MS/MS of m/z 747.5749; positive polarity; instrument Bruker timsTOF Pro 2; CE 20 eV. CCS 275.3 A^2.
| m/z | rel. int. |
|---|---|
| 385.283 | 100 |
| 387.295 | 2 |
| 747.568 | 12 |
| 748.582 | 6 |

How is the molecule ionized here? [2M+Na]+
Mass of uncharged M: 362.2933
Which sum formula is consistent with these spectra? C22H38N2O2
Note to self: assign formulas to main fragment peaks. 385.283 C22H38N2NaO2+
